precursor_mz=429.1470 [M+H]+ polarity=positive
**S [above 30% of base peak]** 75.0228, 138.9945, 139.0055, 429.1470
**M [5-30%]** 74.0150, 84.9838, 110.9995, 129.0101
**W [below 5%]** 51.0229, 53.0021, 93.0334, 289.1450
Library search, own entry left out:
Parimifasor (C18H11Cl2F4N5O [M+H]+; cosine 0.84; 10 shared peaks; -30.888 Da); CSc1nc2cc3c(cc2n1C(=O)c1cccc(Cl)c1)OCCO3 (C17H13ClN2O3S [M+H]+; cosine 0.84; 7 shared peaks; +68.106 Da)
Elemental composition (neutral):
C25H21ClN4O
Output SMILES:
O=C(c1ccc(Cl)cc1)N1CCN(c2ccc(-c3ccc4ccccc4c3)nn2)CC1
Instrument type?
Orbitrap ID-X, MSn scans merged into one pseudo-MS2
Collision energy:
NCE 20/40/45/60 merged
